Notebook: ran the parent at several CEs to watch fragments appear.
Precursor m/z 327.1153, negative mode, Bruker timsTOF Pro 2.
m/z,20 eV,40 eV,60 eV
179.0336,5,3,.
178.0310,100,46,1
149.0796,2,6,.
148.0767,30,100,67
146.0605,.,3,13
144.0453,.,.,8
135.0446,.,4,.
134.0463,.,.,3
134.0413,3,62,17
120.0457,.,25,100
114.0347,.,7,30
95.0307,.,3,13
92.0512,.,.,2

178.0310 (C9H5FNO2-) dominates at low energy and 120.0457 (C7H6NO-) at high energy.
1. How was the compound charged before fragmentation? [M-H]-
2. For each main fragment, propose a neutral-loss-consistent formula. 178.0310 C9H5FNO2-; 148.0767 C9H10NO-; 146.0605 C9H8NO-; 134.0413 C8H5FN-; 120.0457 C7H6NO-; 114.0347 C8H4N-; 95.0307 C6H4F-
3. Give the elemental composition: C18H17FN2O3
4. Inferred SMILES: c1cc(O)c2c(c1)CCCN2C(=O)CNC(=O)c1cccc(F)c1
5. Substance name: 3-fluoro-N-[2-(8-hydroxy-1,2,3,4-tetrahydroquinolin-1-yl)-2-oxoethyl]benzamide
